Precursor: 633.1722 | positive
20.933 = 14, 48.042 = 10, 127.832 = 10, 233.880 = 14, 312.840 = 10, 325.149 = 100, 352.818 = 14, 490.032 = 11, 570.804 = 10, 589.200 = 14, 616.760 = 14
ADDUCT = [2M+Na]+
FORMULA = C16H11N5O2
PRECURSOR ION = C32H22N10NaO4+
RDBE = 14
SMILES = O=C(Nc1nnc(-c2ccco2)[nH]1)c1ccc2ccccc2n1
INSTRUMENT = Bruker timsTOF Pro 2
COLLISION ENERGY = 60 eV
CCS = 252.1
